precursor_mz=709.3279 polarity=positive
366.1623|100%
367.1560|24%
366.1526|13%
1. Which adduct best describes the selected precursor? [2M+Na]+
2. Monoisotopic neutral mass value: 343.1696
3. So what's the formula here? C19H22FN3O2
4. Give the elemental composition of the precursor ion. C38H44F2N6NaO4+
5. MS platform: Bruker timsTOF Pro 2
6. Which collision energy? 40 eV
7. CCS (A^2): 260.3
